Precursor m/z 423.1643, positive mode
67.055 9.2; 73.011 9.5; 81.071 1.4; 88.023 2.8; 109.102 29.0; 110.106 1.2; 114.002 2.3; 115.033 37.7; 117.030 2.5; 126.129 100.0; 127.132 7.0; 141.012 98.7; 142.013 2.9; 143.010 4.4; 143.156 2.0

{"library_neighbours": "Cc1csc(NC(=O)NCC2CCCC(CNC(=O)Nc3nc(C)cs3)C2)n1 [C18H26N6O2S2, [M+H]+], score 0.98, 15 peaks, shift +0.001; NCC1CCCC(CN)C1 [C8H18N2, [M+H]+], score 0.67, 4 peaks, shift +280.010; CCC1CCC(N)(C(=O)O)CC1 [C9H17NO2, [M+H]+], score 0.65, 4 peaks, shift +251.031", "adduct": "[M+H]+", "formula": "C18H26N6O2S2", "fragments": "141.012 C5H5N2OS+, 126.129 C8H16N+, 115.033 C4H7N2S+, 109.102 C8H13+, 67.055 C5H7+", "smiles": "Cc1cnc(NC(=O)NCC2CCCC(CNC(=O)Nc3ncc(C)s3)C2)s1", "instrument": "Bruker timsTOF Pro 2", "collision_energy": "60 eV", "ccs": "203.7"}
